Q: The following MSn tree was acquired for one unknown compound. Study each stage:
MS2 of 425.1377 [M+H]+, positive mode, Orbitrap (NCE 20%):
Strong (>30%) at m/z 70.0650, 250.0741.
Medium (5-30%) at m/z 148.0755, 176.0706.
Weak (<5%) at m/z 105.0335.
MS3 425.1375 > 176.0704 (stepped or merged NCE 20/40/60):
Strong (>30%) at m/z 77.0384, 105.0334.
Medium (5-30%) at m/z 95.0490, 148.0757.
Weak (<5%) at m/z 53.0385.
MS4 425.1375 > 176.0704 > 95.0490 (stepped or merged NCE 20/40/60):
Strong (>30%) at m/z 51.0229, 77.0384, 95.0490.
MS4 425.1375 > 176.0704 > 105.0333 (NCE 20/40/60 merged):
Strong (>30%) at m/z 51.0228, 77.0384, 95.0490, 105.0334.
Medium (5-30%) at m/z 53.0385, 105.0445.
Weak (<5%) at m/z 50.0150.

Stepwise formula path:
C22H22ClN4O3+ -(C12H12ClN3O)-> C10H10NO2+ -(C4H3NO)-> C6H7O+
C22H22ClN4O3+ -(C12H12ClN3O)-> C10H10NO2+ -(C3H5NO)-> C7H5O+
Molecular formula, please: C22H21ClN4O3
Proposed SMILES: CC(NC(=O)c1ccccc1)C(=O)N1CCCC1c1nc(-c2cccc(Cl)c2)no1
Putative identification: N-(1-{2-[3-(3-CHLOROPHENYL)-1,2,4-OXADIAZOL-5-YL]PYRROLIDIN-1-YL}-1-OXOPROPAN-2-YL)BENZAMIDE
